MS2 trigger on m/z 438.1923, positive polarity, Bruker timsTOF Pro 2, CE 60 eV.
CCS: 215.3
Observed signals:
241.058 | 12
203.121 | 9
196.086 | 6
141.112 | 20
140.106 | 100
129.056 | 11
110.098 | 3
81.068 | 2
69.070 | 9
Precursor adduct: [M+Na]+. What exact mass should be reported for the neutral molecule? 415.2042. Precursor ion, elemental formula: C21H29N5NaO2S+. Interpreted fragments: 140.106 C8H14NO+, 129.056 C7H8NNa+, 110.098 C7H12N+, 69.070 C5H9+. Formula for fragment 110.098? C7H12N+. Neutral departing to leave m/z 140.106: C13H15N4NaOS. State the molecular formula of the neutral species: C21H29N5O2S. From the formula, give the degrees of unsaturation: 10. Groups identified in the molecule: amide; aniline nitrogen; thioether; benzene ring; morpholine. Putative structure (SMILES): Cc1cccc(-n2c(SCCNC(=O)C3CCCC3)nnc2N2CCOCC2)c1.
